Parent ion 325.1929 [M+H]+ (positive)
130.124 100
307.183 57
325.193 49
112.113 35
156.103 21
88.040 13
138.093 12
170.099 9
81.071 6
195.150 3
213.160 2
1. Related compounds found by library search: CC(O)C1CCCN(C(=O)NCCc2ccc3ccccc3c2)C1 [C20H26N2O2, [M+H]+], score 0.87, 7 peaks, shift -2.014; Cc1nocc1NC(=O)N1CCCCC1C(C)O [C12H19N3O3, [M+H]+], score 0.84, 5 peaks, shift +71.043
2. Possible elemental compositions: C17H25FN2O3 (+2.2 ppm), C13H24N8S (+3.6 ppm), C12H26ClFN6O (+4.8 ppm), C17H28ClF3 (+7.6 ppm), C14H29FN2O3S (-8.2 ppm); 27 CHNOPSFCl formulas within 10 ppm
3. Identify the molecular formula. C17H25FN2O3
4. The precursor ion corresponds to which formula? C17H26FN2O3+
5. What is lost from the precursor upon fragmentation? H2O (water) to 307.183
6. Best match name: 1-[1-(3-fluorophenoxy)propan-2-yl]-3-[(2-hydroxycyclopentyl)methyl]-3-methylurea
7. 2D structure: CC(COc1cccc(F)c1)NC(=O)N(C)CC1CCCC1O
8. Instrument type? Bruker timsTOF Pro 2
9. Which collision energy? 20 eV
10. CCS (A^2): 178.7
